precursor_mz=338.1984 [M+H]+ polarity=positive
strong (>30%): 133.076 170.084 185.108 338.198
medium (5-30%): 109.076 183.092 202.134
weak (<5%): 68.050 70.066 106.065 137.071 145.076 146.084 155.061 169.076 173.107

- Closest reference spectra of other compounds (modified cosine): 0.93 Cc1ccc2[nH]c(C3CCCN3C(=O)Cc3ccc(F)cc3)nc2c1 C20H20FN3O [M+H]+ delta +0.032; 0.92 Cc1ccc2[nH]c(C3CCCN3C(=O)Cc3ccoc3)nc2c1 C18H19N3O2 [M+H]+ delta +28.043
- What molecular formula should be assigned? C19H23N5O
- Major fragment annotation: 202.134 C12H16N3+, 185.108 C12H13N2+, 170.084 C11H10N2+, 133.076 C8H9N2+, 109.076 C6H9N2+
- Which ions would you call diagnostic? 70.066 = pyrrolinium (proline/pyrrolidine immonium)
- Anyone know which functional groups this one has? amide, benzene ring, pyrrolidine, imidazole, pyrazole
- Translate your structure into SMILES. Cc1ccc2[nH]c(C3CCCN3C(=O)Cc3c(C)n[nH]c3C)nc2c1
- Instrument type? Bruker timsTOF Pro 2
- Which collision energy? 20/40/60 eV combined
- CCS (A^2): 183.9
